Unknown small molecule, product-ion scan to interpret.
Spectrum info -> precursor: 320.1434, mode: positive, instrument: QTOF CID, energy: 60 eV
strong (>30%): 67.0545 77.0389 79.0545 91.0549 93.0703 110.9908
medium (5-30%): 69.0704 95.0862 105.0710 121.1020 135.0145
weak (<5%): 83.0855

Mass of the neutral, [M+H]+ basis: 320.1434 - 1.0073 = 319.1361 Da
Formula: C16H21N3O2S, +2.1 ppm, RDBE 8 (one of 43 candidates at 10 ppm).
Annotated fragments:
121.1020 C9H13+, loss of C7H9N3O2S
105.0710 C8H9+, loss of C8H13N3O2S
95.0862 C7H11+, loss of C9H11N3O2S
93.0703 C7H9+, loss of C9H13N3O2S
91.0549 C7H7+, loss of C9H15N3O2S
79.0545 C6H7+, loss of C10H15N3O2S
77.0389 C6H5+, loss of C10H17N3O2S
69.0704 C5H9+, loss of C11H13N3O2S
67.0545 C5H7+, loss of C11H15N3O2S
Possible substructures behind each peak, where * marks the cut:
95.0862 *CC1CCCCC1
69.0704 *CCCCC*
67.0545 *CCCCC*
Final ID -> O=C(CCC1CCCCC1)NCc1noc(-c2cccs2)n1 | C16H21N3O2S
